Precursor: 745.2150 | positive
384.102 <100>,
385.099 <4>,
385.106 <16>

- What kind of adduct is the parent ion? [2M+Na]+
- Deduce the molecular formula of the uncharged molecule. C19H17F2NO4
- Precursor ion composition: C38H34F4N2NaO8+
- Which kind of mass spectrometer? Bruker timsTOF Pro 2
- Which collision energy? 60 eV
- CCS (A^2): 258.2
